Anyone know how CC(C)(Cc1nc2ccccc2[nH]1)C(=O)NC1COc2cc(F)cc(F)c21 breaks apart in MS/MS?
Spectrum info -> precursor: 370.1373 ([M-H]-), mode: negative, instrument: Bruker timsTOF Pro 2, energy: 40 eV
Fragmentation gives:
over 30%: m/z 129.0161 [C6H3F2O-]; 143.0315 [C7H5F2O-]; 170.0428 [C8H6F2NO-]; 198.1042 [C12H12N3-]
5 to 30%: m/z 130.0546; 171.0929 [C11H11N2-]; 216.1144 [C12H14N3O-]; 220.0789 [C12H11FNO2-]
CCS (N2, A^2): 182.9
